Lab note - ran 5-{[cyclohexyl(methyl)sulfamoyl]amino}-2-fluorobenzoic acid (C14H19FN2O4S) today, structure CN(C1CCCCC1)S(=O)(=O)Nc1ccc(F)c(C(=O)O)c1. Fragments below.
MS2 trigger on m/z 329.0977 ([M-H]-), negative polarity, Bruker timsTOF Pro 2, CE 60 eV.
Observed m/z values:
small peaks, up to 5%: 90.034 [C6H4N-] 171.986
mid-size peaks, 5 to 30%: 109.033 110.041 [C6H5FN-]
big peaks, over 30%: 88.019 [C6H2N-] 89.027 108.025 [C6H3FN-]
